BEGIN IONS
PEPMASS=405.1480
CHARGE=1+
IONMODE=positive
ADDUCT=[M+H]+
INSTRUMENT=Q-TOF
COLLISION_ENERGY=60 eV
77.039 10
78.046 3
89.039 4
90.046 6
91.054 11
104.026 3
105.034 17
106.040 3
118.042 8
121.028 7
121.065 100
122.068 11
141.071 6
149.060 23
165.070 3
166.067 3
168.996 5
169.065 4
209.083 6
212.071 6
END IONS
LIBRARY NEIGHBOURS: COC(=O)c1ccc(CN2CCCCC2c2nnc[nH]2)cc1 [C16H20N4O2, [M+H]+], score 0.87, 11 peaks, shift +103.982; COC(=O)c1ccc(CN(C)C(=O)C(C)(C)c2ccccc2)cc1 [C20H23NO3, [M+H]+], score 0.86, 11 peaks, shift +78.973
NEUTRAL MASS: 404.1406
FORMULA: C20H24N2O5S
PRECURSOR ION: C20H25N2O5S+
DIAGNOSTIC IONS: 105.034 = benzoyl; 91.054 = benzyl/tropylium; 77.039 = phenyl
SMILES: CCN(CC)S(=O)(=O)c1cccc(C(=O)NCc2ccc(C(=O)OC)cc2)c1
